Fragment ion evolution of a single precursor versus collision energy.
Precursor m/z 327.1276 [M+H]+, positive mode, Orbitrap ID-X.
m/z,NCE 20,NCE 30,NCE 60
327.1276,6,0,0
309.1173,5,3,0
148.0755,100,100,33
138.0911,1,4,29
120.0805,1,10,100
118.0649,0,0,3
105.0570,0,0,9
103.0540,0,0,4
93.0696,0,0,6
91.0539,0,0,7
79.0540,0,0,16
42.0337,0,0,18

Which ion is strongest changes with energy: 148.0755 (C9H10NO+) at the low end, 120.0805 (C8H10N+) at the high end.
1. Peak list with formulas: 148.0755 C9H10NO+, 120.0805 C8H10N+, 79.0540 C6H7+, 42.0337 C2H4N+
2. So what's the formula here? C17H18N4OS
3. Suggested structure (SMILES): Cc1sc(-c2ccn[nH]2)cc1NC(=O)c1cccc(N(C)C)c1
4. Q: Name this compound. 3-(DIMETHYLAMINO)-N-[2-METHYL-5-(1H-PYRAZOL-5-YL)THIOPHEN-3-YL]BENZAMIDE
